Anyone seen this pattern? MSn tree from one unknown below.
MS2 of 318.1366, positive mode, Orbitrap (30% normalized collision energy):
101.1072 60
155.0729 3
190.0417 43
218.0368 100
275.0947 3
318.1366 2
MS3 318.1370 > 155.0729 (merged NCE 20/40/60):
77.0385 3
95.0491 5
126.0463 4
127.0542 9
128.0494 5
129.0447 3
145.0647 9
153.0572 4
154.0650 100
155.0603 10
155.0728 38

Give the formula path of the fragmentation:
C17H21ClN3O+ -(C6H12ClN2O)-> C11H9N+
ADDUCT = [M+H]+
FORMULA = C17H20ClN3O
NAME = 2-[1-(3-CHLOROPHENYL)-1H-PYRROL-2-YL]-1-(4-METHYLPIPERAZIN-1-YL)ETHAN-1-ONE
SMILES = c1cc(CC(=O)N2CCN(C)CC2)n(-c2cccc(Cl)c2)c1
